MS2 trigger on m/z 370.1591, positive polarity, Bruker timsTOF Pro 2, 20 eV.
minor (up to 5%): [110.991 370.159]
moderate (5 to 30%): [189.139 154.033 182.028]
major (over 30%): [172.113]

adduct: [M+H]+
candidate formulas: C20H23N3O2S (+2.0 ppm), C17H27ClF3NS (+3.6 ppm), C13H26ClFN5O2P (+5.8 ppm), C16H29ClFNO3S (-6.1 ppm); 77 CHNOPSFCl formulas within 10 ppm
formula: C20H23N3O2S
fragments: 189.139 C12H17N2+, 182.028 C8H8NO2S+, 172.113 C12H14N+, 154.033 C7H8NOS+, 110.991 C5H3OS+
smiles: CCc1cccc2c(CCNC(=O)C(C)NC(=O)c3cccs3)c[nH]c12
